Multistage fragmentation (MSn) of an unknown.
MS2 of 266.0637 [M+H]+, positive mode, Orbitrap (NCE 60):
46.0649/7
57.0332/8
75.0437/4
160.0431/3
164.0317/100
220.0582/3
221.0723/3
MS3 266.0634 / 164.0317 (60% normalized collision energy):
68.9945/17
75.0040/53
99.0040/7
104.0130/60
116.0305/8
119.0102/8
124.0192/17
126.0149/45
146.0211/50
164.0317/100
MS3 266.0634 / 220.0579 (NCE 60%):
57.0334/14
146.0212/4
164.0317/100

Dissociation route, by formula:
C10H11F3NO4+, minus C4H6O3 gives C6H5F3NO+
C10H11F3NO4+, minus CH2O2 gives C9H9F3NO2+
formula	C10H10F3NO4
smiles	CC(O)(Cn1cc(C(F)(F)F)ccc1=O)C(=O)O
